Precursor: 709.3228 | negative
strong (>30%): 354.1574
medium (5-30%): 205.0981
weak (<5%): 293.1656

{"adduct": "[2M-H]-", "formula": "C18H21N5O3", "fragments": "354.1574 C18H20N5O3-, 205.0981 C11H13N2O2-", "smiles": "CCc1ncc(NC(=O)N2CCN(C(=O)c3cccc(O)c3)CC2)cn1", "name": "N-(2-ethylpyrimidin-5-yl)-4-(3-hydroxybenzoyl)piperazine-1-carboxamide", "instrument": "Bruker timsTOF Pro 2", "collision_energy": "40 eV", "ccs": "272.6"}
